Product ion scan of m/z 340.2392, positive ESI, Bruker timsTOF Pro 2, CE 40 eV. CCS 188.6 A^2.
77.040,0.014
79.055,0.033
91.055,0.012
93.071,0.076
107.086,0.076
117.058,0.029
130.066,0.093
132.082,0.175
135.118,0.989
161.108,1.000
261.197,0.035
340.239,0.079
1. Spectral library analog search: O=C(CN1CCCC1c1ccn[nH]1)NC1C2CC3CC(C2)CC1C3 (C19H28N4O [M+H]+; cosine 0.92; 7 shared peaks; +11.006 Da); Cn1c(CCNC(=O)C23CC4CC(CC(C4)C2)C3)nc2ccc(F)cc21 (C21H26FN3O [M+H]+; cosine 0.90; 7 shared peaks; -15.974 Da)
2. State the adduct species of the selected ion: [M+H]+
3. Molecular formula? C21H29N3O
4. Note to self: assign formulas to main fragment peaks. 161.108 C10H13N2+, 135.118 C10H15+, 132.082 C9H10N+
5. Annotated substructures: amide; tertiary amine; pyridine; pyrrolidine
6. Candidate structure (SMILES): O=C(CN1CCCC1c1cccnc1)NC1C2CC3CC(C2)CC1C3
